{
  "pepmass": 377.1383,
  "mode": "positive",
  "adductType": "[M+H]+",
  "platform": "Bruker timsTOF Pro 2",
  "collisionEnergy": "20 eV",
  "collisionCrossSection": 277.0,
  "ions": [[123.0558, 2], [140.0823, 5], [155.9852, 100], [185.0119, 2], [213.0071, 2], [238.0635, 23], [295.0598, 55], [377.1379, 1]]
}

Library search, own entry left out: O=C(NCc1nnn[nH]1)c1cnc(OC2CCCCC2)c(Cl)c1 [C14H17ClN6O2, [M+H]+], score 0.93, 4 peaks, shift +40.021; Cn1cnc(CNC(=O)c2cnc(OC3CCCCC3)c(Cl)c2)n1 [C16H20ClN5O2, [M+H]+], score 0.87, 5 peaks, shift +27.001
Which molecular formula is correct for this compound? C18H21ClN4O3
Which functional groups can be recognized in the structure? amide, pyridine, aryl chloride
Compound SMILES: O=C(NCc1nc(C2CC2)no1)c1cnc(OC2CCCCC2)c(Cl)c1
